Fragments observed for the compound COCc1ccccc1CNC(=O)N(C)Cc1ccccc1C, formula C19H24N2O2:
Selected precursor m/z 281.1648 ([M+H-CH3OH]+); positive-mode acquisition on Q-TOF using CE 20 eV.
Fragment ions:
[105.070,100] [118.066,12] [224.144,10] [281.165,26]
CCS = 163.1
